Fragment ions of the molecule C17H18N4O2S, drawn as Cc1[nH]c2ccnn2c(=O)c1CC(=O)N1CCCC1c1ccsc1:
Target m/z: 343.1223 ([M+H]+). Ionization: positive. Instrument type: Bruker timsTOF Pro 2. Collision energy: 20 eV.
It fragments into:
137.0427=18
154.0690=89
162.0674=53
190.0620=100
343.1238=39
CCS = 176.2
